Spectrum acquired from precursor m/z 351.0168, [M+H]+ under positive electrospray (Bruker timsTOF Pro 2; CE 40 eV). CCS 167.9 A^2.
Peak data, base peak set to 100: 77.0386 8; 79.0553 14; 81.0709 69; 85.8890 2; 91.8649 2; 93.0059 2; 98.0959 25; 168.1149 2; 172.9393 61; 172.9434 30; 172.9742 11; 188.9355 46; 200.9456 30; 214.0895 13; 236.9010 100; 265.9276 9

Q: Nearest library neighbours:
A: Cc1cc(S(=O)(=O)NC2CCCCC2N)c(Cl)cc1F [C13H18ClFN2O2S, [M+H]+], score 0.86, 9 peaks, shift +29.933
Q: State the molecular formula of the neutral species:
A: C12H16BrFN2O2S
Q: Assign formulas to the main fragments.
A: 236.9010 C6H3BrFO2S+; 172.9393 C6H3BrF+; 81.0709 C6H9+
Q: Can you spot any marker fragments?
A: 77.0386 = phenyl
Q: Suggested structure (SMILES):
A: NCC1CCCC1NS(=O)(=O)c1ccc(F)cc1Br
